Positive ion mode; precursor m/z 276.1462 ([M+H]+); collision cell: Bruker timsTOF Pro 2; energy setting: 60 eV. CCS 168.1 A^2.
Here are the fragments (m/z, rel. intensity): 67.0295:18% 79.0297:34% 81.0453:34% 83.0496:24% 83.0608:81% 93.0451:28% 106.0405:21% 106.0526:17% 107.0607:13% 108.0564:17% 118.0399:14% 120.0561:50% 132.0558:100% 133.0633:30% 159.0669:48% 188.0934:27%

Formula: C13H17N5O2
Smiles: Cc1nccn1-c1cncc(NCC2(O)CCOC2)n1
